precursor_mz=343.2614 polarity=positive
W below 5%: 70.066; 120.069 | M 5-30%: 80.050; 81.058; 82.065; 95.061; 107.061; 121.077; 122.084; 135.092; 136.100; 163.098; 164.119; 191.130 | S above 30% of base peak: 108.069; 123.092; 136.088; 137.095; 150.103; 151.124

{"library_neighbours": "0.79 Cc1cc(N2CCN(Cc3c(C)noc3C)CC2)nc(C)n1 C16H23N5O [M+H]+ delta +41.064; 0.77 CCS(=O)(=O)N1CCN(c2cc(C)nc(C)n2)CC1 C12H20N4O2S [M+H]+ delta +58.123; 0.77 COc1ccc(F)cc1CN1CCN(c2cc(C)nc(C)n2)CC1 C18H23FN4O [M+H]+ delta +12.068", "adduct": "[M+H]+", "formula": "C19H30N6", "precursor_ion": "C19H31N6+", "fragments": "151.124 C9H15N2+, 150.103 C8H12N3+, 137.095 C7H11N3+, 136.088 C7H10N3+, 108.069 C6H8N2+", "smiles": "CCc1nn(C)c(CC)c1CN1CCN(c2cc(C)nc(C)n2)CC1", "instrument": "Bruker timsTOF Pro 2", "collision_energy": "60 eV", "ccs": "197.3"}
